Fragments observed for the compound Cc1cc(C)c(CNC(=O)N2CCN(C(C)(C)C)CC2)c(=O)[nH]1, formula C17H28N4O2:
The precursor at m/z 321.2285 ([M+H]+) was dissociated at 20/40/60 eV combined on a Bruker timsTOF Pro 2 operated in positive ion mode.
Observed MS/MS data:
87.093 (191, C4H11N2+), 93.059 (64, C6H7N+), 108.082 (132, C7H10N+), 135.045 (81), 136.076 (999, C8H10NO+), 143.155 (573, C8H19N2+), 179.082 (143, C9H11N2O2+), 321.230 (116, C17H29N4O2+)
Collision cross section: 183.5
